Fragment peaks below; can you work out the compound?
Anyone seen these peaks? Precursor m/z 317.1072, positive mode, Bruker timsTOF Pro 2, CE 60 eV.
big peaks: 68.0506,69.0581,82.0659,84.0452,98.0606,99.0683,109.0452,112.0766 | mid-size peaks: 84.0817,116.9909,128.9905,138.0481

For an [M+H]+ ion, the uncharged species has mass 317.1072 - 1.0073 = 316.0999 Da.
Of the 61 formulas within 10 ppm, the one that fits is C14H18ClFN2O3 (+2.9 ppm, RDBE 6).
Main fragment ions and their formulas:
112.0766 C6H10NO+, loss of C8H9ClFNO2
109.0452 C7H6F+, loss of C7H13ClN2O3; fluorobenzyl
99.0683 C5H9NO+, loss of C9H10ClFNO2
98.0606 C5H8NO+, loss of C9H11ClFNO2
84.0817 C5H10N+, loss of C9H9ClFNO3
84.0452 C4H6NO+, loss of C10H13ClFNO2
82.0659 C5H8N+, loss of C9H11ClFNO3
69.0581 C4H7N+, loss of C10H12ClFNO3
68.0506 C4H6N+, loss of C10H13ClFNO3
For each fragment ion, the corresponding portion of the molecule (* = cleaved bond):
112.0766 *CN1CCOC(C)C1*
99.0683 *C1C(C)OCCN1*
98.0606 *C1C(C)OCCN1*
84.0452 *C(C)C(*)C(N)=O
Annotated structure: (2R,3S)-4-[2-(2-chloro-4-fluorophenoxy)ethyl]-2-methylmorpholine-3-carboxamide (C14H18ClFN2O3), C(COc1ccc(F)cc1Cl)N1CCOC(C)C1C(N)=O
